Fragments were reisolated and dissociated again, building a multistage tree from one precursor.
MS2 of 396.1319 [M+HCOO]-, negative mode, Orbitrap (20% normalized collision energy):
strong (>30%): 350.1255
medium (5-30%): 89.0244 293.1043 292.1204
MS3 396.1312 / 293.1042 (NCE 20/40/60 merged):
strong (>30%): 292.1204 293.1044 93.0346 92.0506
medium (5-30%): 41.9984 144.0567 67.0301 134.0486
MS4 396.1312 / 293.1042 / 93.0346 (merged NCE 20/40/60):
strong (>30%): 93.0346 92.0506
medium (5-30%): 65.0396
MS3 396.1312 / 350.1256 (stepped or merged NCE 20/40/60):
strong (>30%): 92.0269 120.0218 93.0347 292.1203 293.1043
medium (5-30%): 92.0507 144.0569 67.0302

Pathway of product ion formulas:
C19H18N5O5-, minus C3H5NO3 gives C16H13N4O2-, minus C10H8N4O gives C6H5O-
C19H18N5O5-, minus CH2O2 gives C18H16N5O3-
Molecular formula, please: C18H17N5O3. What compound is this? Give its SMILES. NC(=O)COc1ccc(C(=O)NCc2ccnc(-n3ccnc3)c2)cc1.
